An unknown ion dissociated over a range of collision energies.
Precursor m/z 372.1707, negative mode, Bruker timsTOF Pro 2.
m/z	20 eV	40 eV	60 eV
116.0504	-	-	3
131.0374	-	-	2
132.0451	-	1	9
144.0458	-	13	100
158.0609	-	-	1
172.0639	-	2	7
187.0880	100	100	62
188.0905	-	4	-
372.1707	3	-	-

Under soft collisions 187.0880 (C11H11N2O-) leads; under hard collisions 144.0458 (C9H6NO-) leads.
1. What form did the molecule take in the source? [M-H]-
2. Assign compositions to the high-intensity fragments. 187.0880 C11H11N2O-, 144.0458 C9H6NO-
3. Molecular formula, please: C23H23N3O2
4. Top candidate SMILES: C12Cc3ccccc3C1C2CNC(=O)N1CCC2(C1)C(=O)Nc1ccccc12
